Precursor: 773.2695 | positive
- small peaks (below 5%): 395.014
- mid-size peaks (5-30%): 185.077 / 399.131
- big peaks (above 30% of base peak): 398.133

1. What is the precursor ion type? [2M+Na]+
2. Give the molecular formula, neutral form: C19H19F2N3O3
3. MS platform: Bruker timsTOF Pro 2
4. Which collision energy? 60 eV
5. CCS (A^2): 255.5
